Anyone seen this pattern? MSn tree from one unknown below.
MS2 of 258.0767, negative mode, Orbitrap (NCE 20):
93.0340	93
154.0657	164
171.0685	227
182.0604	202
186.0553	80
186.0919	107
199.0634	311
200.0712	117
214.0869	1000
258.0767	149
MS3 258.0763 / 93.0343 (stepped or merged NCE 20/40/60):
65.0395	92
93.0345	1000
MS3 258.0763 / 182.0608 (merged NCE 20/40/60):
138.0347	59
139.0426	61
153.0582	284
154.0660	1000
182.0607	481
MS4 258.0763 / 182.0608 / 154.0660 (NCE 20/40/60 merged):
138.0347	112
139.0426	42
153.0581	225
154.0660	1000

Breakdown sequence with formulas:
C14H12NO4-, minus C2H4O3 gives C12H8NO-, minus CO gives C11H8N-
adduct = [M-H]-
formula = C14H13NO4
smiles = COc1ccc(C)cc1-n1cc(C(=O)O)ccc1=O
